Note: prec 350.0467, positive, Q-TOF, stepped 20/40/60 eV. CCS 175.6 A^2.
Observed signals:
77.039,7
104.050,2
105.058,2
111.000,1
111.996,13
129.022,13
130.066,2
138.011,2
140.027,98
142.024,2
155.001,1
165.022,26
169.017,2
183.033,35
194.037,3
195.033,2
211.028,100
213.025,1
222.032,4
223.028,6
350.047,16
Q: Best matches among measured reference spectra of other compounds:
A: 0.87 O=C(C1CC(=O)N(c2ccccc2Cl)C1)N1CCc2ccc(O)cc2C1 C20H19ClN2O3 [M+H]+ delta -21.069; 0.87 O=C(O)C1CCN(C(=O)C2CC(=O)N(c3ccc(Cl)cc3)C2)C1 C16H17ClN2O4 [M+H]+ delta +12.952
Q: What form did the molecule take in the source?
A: [M+H]+
Q: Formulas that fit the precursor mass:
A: C16H13Cl2N3O2 (+2.7 ppm), C9H6F3N7O5 (+3.4 ppm), C13H9FN5O4P (+5.2 ppm); 117 CHNOPSFCl formulas within 10 ppm
Q: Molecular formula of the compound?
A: C16H13Cl2N3O2
Q: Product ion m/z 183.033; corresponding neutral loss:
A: C8H6ClNO
Q: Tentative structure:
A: O=C(Nc1ccc(Cl)cn1)C1CC(=O)N(c2ccccc2Cl)C1
